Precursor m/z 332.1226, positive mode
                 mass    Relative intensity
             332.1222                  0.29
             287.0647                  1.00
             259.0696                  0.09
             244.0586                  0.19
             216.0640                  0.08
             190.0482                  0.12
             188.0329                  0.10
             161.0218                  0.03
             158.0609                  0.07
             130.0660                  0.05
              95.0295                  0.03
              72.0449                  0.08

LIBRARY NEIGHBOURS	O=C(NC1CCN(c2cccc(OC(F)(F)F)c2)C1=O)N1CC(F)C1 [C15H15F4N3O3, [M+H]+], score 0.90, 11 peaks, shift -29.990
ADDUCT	[M+H]+
FORMULA	C14H16F3N3O3
FRAGMENTS	287.0647 C12H10F3N2O3+, 259.0696 C11H10F3N2O2+, 244.0586 C11H9F3NO2+, 216.0640 C10H9F3NO+, 190.0482 C8H7F3NO+, 188.0329 C8H5F3NO+, 161.0218 C7H4F3O+, 72.0449 C3H6NO+
GROUPS	lactam; urea; benzene ring; trifluoromethyl
SMILES	CN(C)C(=O)NC1CCN(c2cccc(OC(F)(F)F)c2)C1=O
INSTRUMENT	Bruker timsTOF Pro 2
COLLISION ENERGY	stepped 20/40/60 eV
CCS	174.9
